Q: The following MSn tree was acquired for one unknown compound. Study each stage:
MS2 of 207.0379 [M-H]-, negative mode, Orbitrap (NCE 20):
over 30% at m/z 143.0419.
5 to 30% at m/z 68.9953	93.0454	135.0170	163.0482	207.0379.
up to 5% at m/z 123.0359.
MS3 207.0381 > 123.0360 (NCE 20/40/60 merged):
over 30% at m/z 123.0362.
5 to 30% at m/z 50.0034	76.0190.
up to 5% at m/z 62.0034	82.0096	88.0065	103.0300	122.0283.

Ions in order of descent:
C7H6F3N2O2- -(CH2F2O2)-> C6H4FN2-
Formula	C7H7F3N2O2
Smiles	FC(F)(F)c1ccn(C(C)C(=O)O)n1
